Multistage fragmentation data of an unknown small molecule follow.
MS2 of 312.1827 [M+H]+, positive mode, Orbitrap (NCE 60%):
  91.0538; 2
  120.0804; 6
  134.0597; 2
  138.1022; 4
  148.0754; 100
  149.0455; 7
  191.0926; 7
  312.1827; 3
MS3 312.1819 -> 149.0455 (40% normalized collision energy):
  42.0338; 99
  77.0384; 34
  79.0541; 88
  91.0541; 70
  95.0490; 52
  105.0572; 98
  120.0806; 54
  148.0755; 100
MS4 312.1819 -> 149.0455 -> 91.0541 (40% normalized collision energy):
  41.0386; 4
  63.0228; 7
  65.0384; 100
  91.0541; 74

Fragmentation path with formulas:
C17H22N5O+ -(C11H17N)-> C6H5N4O+
formula: C17H21N5O
smiles: CN(C)c1ccc(C(=O)Nc2cnc(N3CCCC3)nc2)cc1
name: 4-(DIMETHYLAMINO)-N-[2-(PYRROLIDIN-1-YL)PYRIMIDIN-5-YL]BENZAMIDE
